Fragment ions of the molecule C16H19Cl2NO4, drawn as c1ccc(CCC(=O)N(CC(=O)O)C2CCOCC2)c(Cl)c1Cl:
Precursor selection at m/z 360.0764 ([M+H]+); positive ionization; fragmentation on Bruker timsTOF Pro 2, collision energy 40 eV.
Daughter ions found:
+++ above 30% of base peak: 172.993 [C8H7Cl2+]
++ 5-30%: 137.016 [C8H6Cl+],88.040 [C3H6NO2+],160.098 [C7H14NO3+],85.065 [C5H9O+],158.977 [C7H5Cl2+],102.047 [C8H6+]
+ below 5%: 76.040 [C2H6NO2+]
